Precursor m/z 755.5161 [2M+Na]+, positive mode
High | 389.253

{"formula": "C19H34N4O3", "instrument": "Bruker timsTOF Pro 2", "collision_energy": "20 eV", "ccs": "263.2"}
